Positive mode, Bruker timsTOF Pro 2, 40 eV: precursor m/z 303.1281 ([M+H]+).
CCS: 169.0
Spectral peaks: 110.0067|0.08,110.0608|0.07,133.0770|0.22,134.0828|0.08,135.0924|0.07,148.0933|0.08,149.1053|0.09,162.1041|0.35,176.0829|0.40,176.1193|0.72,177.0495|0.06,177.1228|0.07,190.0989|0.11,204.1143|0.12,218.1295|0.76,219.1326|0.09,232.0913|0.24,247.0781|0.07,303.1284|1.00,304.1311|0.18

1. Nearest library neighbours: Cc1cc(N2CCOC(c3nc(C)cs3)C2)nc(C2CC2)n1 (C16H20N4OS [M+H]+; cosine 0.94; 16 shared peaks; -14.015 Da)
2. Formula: C15H18N4OS
3. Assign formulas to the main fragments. 218.1295 C12H16N3O+; 176.1193 C10H14N3+; 176.0829 C9H10N3O+
4. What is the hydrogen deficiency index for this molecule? 9
5. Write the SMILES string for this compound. Cc1cc(N2CCOC(c3nccs3)C2)nc(C2CC2)n1
6. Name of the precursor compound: 4-(2-cyclopropyl-6-methylpyrimidin-4-yl)-2-(1,3-thiazol-2-yl)morpholine
